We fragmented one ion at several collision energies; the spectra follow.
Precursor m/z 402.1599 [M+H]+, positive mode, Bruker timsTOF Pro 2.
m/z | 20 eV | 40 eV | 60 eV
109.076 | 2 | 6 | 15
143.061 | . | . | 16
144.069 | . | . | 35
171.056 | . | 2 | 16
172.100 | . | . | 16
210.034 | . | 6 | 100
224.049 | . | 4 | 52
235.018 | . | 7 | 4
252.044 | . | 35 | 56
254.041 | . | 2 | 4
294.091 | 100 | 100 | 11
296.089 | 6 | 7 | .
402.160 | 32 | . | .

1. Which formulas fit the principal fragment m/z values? 294.091 C13H16N3O3S+; 172.100 C11H12N2+; 144.069 C9H8N2+; 143.061 C9H7N2+; 109.076 C6H9N2+
2. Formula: C19H23N5O3S
3. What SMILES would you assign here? CCCn1c(CCC(=O)Nc2ccc(C)cn2)nc2cc(S(N)(=O)=O)ccc21
